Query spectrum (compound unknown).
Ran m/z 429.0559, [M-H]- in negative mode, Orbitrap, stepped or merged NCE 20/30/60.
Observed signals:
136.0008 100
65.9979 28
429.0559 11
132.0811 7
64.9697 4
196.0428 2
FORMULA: C18H17F3N2O3S2
RDBE: 10
GROUPS: sulfonamide, benzene ring, thiophene, trifluoromethyl
SMILES: Cc1sc(-c2cc(C(F)(F)F)on2)cc1S(=O)(=O)NCC(C)c1ccccc1
NAME: 2-methyl-N-(2-phenylpropyl)-5-[5-(trifluoromethyl)-1,2-oxazol-3-yl]thiophene-3-sulfonamide
